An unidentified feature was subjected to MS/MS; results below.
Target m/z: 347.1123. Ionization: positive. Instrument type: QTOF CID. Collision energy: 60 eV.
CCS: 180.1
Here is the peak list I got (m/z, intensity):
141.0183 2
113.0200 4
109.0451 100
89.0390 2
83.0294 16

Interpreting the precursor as [M+H]+ gives M = 347.1123 - 1.0073, i.e. 346.1050 Da.
Mass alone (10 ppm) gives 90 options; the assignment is C17H13F3N4O, error +2.5 ppm, RDBE 12.
The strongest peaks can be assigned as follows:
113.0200 C6H3F2+, loss of C11H11FN4O
109.0451 C7H6F+, loss of C10H8F2N4O; fluorobenzyl
Hit: 3,5-difluoro-N-{1-[(2-fluorophenyl)methyl]-5-methyl-1H-1,2,3-triazol-4-yl}benzamide, C17H13F3N4O, Cc1c(NC(=O)c2cc(F)cc(F)c2)nnn1Cc1ccccc1F
